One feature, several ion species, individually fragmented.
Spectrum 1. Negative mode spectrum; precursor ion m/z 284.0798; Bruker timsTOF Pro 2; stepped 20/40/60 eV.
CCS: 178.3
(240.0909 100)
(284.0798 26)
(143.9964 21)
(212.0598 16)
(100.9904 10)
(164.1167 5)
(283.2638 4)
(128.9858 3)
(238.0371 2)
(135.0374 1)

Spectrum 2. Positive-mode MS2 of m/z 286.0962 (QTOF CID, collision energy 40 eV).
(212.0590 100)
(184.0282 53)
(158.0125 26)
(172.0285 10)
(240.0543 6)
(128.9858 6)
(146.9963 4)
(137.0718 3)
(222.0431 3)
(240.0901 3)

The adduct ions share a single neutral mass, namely 285.0871 from 284.0798 as [M-H]-, 285.0889 from 286.0962 as [M+H]+.
Formula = C12H16ClN3O3
Fragments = from the [M-H]- precursor, 240.0909 C11H15ClN3O-; 212.0598 C9H11ClN3O-; 143.9964 C4H3ClN3O-; 128.9858 C4H2ClN2O-; 100.9904 C3H2ClN2-
Smiles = CCOc1nc(N2CCCC(C(=O)O)C2)ncc1Cl
